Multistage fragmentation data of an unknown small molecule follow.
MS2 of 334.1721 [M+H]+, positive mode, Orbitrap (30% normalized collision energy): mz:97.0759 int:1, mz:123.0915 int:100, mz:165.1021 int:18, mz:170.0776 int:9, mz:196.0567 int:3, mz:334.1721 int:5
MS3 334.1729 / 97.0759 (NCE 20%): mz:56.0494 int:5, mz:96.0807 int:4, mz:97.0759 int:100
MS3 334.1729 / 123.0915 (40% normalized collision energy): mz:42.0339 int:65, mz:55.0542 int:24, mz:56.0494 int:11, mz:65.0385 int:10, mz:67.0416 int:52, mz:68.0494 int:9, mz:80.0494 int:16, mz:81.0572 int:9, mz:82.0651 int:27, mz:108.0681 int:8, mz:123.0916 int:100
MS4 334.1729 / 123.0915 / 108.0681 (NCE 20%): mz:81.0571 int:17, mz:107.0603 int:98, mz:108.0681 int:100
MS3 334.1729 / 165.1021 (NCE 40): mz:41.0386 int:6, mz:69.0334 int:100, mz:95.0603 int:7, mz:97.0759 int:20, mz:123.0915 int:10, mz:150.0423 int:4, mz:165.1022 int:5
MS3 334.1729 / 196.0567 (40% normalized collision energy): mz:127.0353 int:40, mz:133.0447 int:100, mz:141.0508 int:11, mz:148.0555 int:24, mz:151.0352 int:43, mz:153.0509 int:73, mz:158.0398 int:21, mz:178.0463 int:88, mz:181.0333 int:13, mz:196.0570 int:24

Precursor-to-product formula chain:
C18H22F2N3O+, minus C13H13F2NO gives C5H9N2+
C18H22F2N3O+, minus C11H11F2NO gives C7H11N2+, minus CH3 gives C6H8N2+
C18H22F2N3O+, minus C9H9F2N gives C9H13N2O+
C18H22F2N3O+, minus C8H14N2 gives C10H8F2NO+
{"formula": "C18H21F2N3O", "smiles": "Cc1n[nH]c(C)c1C(C)CC(=O)N1CCc2c(F)ccc(F)c2C1"}
